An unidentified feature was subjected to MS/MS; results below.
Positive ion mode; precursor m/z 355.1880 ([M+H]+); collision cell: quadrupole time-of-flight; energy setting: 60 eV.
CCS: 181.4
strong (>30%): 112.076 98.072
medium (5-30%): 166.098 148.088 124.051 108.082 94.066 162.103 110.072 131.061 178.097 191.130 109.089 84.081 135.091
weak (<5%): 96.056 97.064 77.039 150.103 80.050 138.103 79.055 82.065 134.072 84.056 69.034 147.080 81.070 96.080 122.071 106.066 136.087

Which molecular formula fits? C18H22N6O2. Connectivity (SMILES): Cn1cnnc1CC1(O)CCCN(Cc2nc(-c3ccccc3)no2)C1.
